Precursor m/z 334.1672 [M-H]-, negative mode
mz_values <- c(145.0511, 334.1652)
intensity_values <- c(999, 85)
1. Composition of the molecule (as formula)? C19H21N5O
2. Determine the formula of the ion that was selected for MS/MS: C19H20N5O-
3. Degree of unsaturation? 12
4. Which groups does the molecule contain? amide, benzene ring, pyrazole
5. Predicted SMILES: c1(C(CC)C(=O)NCCn2ccc(-c3cnccn3)n2)ccccc1
6. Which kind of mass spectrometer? Orbitrap ID-X
7. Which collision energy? merged NCE 20/30/60
